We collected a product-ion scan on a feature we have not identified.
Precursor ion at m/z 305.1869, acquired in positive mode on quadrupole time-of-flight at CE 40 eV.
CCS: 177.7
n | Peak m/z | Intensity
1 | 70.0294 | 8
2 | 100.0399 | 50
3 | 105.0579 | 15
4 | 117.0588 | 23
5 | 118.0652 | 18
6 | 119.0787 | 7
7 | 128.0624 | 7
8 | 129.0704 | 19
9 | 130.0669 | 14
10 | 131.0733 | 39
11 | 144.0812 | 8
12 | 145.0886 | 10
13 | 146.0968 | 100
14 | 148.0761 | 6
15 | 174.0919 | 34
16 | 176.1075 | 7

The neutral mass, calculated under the [M+H]+ assumption, is 305.1869 - 1.0073 = 304.1796 Da.
Only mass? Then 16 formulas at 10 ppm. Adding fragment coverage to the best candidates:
C17H24N2O3 +3.1 ppm, 88%
C15H21FN6 -5.1 ppm, 61%
C11H25N6O2P +6.5 ppm, 39%
C10H21FN8O2 +8.1 ppm, 58%
C12H22F2N6O -8.9 ppm, 32%
The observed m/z 100.0399 matches C4H6NO2+, which is contained in C17H24N2O3 and absent from C15H21FN6.
C17H24N2O3 is favoured by the fragmentation data (+3.1 ppm; RDBE 7).
Explaining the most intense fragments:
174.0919 C11H12NO+, loss of C6H13NO2
146.0968 C10H12N+, loss of C7H13NO3
131.0733 C9H9N+, loss of C8H16NO3
130.0669 C9H8N+, loss of C8H17NO3
129.0704 C10H9+, loss of C7H16N2O3
118.0652 C8H8N+, loss of C9H17NO3
117.0588 C8H7N+, loss of C9H18NO3
105.0579 C7H7N+, loss of C10H18NO3
100.0399 C4H6NO2+, loss of C13H19NO
Fragment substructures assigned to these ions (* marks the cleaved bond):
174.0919 *C(=O)c1cc(C2CC2)[nH]c1C1CC1
146.0968 *c1cc(C2CC2)[nH]c1C1CC1
Final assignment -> 2,5-dicyclopropyl-3-[(3R,4S)-3,4-dimethoxypyrrolidine-1-carbonyl]-1H-pyrrole, C17H24N2O3, COC1CN(C(=O)c2cc(C3CC3)[nH]c2C2CC2)CC1OC
